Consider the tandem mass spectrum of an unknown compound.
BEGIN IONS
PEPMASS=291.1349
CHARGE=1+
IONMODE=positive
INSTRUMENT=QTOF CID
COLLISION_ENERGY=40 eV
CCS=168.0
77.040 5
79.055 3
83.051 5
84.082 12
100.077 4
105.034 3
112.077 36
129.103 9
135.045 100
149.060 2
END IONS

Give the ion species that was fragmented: [M+H]+
Determine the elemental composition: C15H18N2O4
Name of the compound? (3S,4S)-1-[2-(1,3-dioxaindan-5-yl)acetyl]-4-methylpyrrolidine-3-carboxamide
Structural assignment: c12ccc(CC(=O)N3CC(C)C(C(N)=O)C3)cc1OCO2
